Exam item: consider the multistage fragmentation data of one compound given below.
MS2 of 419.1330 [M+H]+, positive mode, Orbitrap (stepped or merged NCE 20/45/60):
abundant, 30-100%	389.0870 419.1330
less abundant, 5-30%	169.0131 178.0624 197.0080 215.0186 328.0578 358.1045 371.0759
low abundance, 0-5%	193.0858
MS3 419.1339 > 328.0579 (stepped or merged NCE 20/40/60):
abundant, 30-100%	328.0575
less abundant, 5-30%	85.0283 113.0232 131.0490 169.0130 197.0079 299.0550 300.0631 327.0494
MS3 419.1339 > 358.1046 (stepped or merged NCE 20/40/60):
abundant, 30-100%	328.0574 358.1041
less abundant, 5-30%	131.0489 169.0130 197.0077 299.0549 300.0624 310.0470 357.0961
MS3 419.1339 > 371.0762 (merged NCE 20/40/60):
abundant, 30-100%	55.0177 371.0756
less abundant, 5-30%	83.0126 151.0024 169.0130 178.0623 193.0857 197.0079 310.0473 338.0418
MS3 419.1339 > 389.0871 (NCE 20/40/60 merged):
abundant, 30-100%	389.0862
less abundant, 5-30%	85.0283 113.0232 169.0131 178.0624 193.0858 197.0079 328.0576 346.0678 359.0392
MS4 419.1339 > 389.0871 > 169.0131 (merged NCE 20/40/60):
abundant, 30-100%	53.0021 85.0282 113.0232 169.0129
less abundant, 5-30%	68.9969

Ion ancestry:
C21H23O9+ -(C2H5O2)-> C19H18O7+
C21H23O9+ -(C2H8O)-> C19H15O8+
C21H23O9+ -(C2H6)-> C19H17O9+
{"formula": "C21H22O9", "smiles": "COc1cc(-c2cc(=O)c3c(O)c(OC)c(OC)c(OC)c3o2)cc(OC)c1OC", "name": "Gardenin A"}
